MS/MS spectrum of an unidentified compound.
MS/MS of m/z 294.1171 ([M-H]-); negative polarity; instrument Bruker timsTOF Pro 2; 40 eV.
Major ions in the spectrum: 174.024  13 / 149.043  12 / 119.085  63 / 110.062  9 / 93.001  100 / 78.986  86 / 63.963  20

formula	C15H21NO3S
smiles	Cc1ccc(C)c(CC(=O)NC2CCCS(=O)(=O)C2)c1
